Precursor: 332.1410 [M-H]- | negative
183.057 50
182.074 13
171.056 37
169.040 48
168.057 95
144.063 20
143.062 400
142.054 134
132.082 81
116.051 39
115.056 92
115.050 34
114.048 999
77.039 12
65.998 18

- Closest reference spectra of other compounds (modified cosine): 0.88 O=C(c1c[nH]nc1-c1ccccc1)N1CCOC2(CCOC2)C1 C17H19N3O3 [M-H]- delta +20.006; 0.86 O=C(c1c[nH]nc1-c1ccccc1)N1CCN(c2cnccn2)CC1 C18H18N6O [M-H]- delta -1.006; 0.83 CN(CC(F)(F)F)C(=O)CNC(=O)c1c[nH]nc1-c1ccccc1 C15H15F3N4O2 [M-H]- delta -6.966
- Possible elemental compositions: C12H21ClFN7O (+0.8 ppm), C20H19N3O2 (+1.6 ppm), C14H27ClF3NS (-6.6 ppm), C11H22F3N3O5 (-8.6 ppm); 47 CHNOPSFCl formulas within 10 ppm
- Formula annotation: C20H19N3O2
- SMILES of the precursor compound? O=C(c1c[nH]nc1-c1ccccc1)N1CCOC(c2ccccc2)C1
- Instrument: Bruker timsTOF Pro 2
- Which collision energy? 60 eV
- CCS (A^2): 181.8
